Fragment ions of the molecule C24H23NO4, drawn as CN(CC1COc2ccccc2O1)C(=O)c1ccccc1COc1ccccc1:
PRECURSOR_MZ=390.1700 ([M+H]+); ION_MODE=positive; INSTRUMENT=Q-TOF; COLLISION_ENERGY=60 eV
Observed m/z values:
91.055 100 C7H7+
109.029 19 C6H5O2+
119.050 62 C8H7O+
121.029 46 C7H5O2+
129.070 15
131.050 10 C9H7O+
131.086 28
146.061 66 C9H8NO+
147.045 10 C9H7O2+
148.076 56 C9H10NO+
153.070 13 C12H9+
155.086 22 C12H11+
165.070 55 C13H9+
181.065 10 C13H9O+
188.108 43 C12H14NO+
193.065 17 C14H9O+
